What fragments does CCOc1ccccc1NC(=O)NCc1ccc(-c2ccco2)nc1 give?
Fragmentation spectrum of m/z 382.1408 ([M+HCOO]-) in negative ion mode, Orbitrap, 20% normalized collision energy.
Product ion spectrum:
BIG PEAKS (30-100%): 44.998 / 199.050 [C11H7N2O2-]
MID-SIZE PEAKS (5-30%): 108.045 [C6H6NO-] / 136.076 [C8H10NO-] / 336.135 [C19H18N3O3-]
